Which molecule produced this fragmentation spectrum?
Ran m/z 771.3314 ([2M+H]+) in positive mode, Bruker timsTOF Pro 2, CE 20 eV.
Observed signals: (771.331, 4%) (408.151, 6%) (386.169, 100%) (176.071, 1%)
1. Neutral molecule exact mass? 385.1613
2. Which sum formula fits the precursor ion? C36H45F6N6O6+
3. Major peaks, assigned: 386.169 C18H23F3N3O3+
4. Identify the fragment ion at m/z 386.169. C18H23F3N3O3+
5. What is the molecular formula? C18H22F3N3O3
6. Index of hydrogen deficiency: 8
7. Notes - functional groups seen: amide; benzene ring; piperidine; trifluoromethyl
8. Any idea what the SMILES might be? CC(=O)Nc1cc(C(=O)NCC2CCN(C(=O)C(F)(F)F)CC2)ccc1C
